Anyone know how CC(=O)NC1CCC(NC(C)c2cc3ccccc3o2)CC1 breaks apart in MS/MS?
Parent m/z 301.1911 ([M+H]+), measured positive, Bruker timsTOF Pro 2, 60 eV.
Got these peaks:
m/z 145.066(41)|144.058(3)|127.055(15)|117.070(69)|115.055(100)|91.055(45).
